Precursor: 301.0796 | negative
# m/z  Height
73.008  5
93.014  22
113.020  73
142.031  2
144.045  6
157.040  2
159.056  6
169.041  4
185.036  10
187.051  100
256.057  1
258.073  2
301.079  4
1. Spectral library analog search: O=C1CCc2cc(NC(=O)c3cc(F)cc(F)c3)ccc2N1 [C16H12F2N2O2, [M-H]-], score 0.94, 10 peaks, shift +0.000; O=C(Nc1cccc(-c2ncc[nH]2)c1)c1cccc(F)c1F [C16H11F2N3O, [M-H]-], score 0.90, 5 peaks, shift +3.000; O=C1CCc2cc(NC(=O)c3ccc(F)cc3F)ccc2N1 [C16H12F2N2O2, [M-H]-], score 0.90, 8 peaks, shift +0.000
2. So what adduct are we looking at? [M-H]-
3. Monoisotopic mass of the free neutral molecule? 302.0867
4. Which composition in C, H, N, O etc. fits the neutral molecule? C16H12F2N2O2
5. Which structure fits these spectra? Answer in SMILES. O=C1CCc2ccc(NC(=O)c3ccc(F)c(F)c3)cc2N1
6. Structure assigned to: 3,4-difluoro-N-(2-oxo-1,2,3,4-tetrahydroquinolin-7-yl)benzamide
7. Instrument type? Bruker timsTOF Pro 2
8. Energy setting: 40 eV
9. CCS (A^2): 179.5
